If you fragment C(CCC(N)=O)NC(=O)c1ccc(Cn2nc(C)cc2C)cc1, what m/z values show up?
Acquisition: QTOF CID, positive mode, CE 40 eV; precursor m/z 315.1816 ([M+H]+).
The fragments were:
84.0460:32 89.0398:9 91.0553:43 105.0349:33 106.0665:29 107.0616:38 118.0422:16 119.0498:25 132.0821:17 134.0610:100 146.0974:10 156.0819:30 174.0930:60 184.0767:10 185.1085:79 213.1030:21
Collision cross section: 176.2
